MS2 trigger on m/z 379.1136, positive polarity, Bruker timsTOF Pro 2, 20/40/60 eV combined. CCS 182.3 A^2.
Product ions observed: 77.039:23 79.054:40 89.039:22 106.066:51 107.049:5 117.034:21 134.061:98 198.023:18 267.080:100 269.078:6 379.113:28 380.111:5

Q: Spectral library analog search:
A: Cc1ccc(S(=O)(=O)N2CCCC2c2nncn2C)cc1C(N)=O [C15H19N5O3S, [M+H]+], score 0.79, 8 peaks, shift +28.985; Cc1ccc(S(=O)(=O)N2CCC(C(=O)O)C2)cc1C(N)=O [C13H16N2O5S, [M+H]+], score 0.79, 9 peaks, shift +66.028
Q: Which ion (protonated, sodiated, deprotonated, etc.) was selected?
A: [M+H]+
Q: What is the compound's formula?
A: C18H19FN2O4S
Q: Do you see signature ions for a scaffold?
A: 77.039 = phenyl
Q: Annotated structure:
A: Cc1cc(C(N)=O)cc(S(=O)(=O)N2CCC(Oc3ccccc3F)C2)c1
